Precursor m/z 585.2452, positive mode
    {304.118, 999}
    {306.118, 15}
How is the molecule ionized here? [2M+Na]+. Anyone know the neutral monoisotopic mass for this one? 281.1277. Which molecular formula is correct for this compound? C15H15N5O. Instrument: Bruker timsTOF Pro 2. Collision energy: 40 eV. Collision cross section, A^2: 256.5.
